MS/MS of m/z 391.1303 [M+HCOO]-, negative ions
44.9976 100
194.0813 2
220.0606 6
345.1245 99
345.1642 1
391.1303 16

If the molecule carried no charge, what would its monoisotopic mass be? 346.1329
Deduce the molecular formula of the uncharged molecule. C18H19FN2O4
PRECURSOR_FORMULA: C19H20FN2O6-
Major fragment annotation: 345.1245 C18H18FN2O4-, 220.0606 C11H10NO4-, 44.9976 CHO2-
Connectivity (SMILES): N(Cc1ccc(F)cc1)C(=O)NCC(C)(O)c1ccc2c(c1)OCO2
Which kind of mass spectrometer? Orbitrap ID-X
Collision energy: 15% (normalized)
